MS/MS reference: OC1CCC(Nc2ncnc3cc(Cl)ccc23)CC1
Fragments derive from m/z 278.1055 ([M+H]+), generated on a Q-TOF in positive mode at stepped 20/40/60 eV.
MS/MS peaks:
# TALL (> 30 %)
163.0065 [C8H4ClN2+], 180.0331 [C8H7ClN3+], 278.1063 [C14H17ClN3O+]
# MEDIUM (5–30 %)
135.9955, 164.0038
# SHORT (≤ 5 %)
81.0707 [C6H9+], 100.0187
